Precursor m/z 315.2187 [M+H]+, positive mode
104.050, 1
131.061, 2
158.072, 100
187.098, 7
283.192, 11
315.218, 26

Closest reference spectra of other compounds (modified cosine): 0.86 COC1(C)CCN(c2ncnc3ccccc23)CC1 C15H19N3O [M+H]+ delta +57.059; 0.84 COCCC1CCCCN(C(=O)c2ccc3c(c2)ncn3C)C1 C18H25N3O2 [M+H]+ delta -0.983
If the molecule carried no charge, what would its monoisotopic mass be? 314.2107
Which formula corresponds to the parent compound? C18H26N4O
Formula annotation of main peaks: 283.192 C17H23N4+, 187.098 C10H11N4+, 158.072 C9H8N3+
List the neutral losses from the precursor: CH4O (methanol) to 283.192
2D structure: COC(CNCc1ccc(-n2cncn2)cc1)C1CCCCC1
Instrument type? Bruker timsTOF Pro 2
Collision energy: 20 eV
CCS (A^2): 186.9
